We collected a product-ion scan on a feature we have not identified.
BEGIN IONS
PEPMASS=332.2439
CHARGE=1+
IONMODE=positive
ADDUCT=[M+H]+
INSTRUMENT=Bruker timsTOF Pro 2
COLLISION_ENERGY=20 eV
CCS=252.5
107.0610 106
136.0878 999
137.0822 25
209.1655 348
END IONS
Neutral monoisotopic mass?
331.2372
Elemental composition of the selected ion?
C18H30N5O+
Assign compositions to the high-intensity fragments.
209.1655 C12H21N2O+, 136.0878 C7H10N3+, 107.0610 C6H7N2+
Annotate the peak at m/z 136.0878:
C7H10N3+
What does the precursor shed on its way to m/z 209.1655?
C6H9N3
Write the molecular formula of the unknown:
C18H29N5O
Sum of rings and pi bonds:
7
Structural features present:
lactam, secondary amine, tertiary amine, pyrazole
Best-matching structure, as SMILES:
CN(Cc1cnn2c1CNCC2)C1CCN(C2CCCCC2)C1=O
